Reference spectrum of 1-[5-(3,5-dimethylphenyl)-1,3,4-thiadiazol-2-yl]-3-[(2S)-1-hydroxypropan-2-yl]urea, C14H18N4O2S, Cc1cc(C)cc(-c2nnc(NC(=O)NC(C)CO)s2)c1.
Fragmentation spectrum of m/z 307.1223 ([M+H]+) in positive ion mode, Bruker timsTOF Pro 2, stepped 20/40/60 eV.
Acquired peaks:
75.0007,13;76.0753,6 "C3H10NO+";77.0382,3 "C6H5+";79.0539,3;103.0545,3 "C8H7+";105.0702,9 "C8H9+";116.0497,9;130.0652,4;131.0726,16;132.0802,26;147.0921,4;149.0422,2;164.0531,19;206.0751,100 "C10H12N3S+";208.0722,5;232.0543,51 "C11H10N3OS+";234.0513,3;307.1228,16 "C14H19N4O2S+"
Ion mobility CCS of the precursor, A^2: 175.9
